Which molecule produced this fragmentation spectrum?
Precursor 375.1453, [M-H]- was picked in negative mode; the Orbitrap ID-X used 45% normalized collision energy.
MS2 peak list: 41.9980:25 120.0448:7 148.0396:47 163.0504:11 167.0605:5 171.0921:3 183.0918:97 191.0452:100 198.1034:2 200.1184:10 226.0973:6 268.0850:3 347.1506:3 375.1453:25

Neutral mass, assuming [M-H]-: 375.1453 + 1.0073 = 376.1526 Da.
51 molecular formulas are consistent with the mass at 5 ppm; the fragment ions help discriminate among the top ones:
C15H21N8O2P +0.2 ppm, 98%
C16H21ClN8O -0.3 ppm, 99%
C11H18F2N10O3 -1.5 ppm, 100%
C21H20N4O3 -2.6 ppm, 100%
Fragment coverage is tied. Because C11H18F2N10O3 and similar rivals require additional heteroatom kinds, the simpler C21H20N4O3 is chosen (-2.6 ppm; RDBE 14).
Fragment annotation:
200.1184 C12H14N3-, loss of C9H5NO3
191.0452 C9H7N2O3-, loss of C12H12N2
183.0918 C12H11N2-, loss of C9H8N2O3
163.0504 C8H7N2O2-, loss of C13H12N2O
148.0396 C8H6NO2-, loss of C13H13N3O
120.0448 C7H6NO-, loss of C14H13N3O2
41.9980 CNO-, loss of C20H19N3O2; cyanate
Rough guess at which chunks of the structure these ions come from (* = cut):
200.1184 *N1CCCCC1c1nc2ccccc2[nH]1
191.0452 *N(*)C(=O)c1ccc2c(c1)NC(=O)CO2
183.0918 *CCCCC(*)c1nc2ccccc2[nH]1
148.0396 *c1ccc2c(c1)NC(=O)CO2
Verdict: [2-(1H-benzimidazol-2-yl)piperidin-1-yl](3-hydroxy-2H-1,4-benzoxazin-6-yl)methanone, formula C21H20N4O3, SMILES O=C1COc2ccc(C(=O)N3CCCCC3c3nc4ccccc4[nH]3)cc2N1.
